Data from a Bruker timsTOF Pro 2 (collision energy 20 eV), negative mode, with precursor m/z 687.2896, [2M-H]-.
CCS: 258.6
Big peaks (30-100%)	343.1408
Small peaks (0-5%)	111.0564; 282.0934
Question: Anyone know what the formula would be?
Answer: C17H20N4O4
Question: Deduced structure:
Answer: CC(C)c1nc(C2(NC(=O)c3cc(C(=O)O)ccn3)CCCC2)no1
